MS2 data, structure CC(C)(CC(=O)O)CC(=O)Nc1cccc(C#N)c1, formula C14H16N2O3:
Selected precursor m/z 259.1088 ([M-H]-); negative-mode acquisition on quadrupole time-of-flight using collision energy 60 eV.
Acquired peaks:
over 30%: [117.0461]
5 to 30%: [157.0410 90.0352]
